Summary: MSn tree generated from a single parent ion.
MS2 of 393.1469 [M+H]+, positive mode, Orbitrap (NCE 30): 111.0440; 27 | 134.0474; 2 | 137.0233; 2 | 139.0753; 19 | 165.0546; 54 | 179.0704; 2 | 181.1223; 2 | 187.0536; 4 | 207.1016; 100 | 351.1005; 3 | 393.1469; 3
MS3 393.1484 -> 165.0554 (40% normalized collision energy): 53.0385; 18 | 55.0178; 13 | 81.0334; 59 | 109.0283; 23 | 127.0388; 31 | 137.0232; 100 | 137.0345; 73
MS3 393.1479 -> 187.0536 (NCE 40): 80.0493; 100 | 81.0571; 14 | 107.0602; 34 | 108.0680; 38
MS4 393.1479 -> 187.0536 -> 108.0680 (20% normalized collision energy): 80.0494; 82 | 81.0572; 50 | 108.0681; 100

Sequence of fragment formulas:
C19H25N2O5S+ -(C10H16N2O2S)-> C9H9O3+
C19H25N2O5S+ -(C12H14O3)-> C7H11N2O2S+ -(CH3O2S)-> C6H8N2+
1. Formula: C19H24N2O5S
2. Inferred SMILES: CCCOc1ccc(C(=O)Nc2cccc(NS(C)(=O)=O)c2)cc1OCC
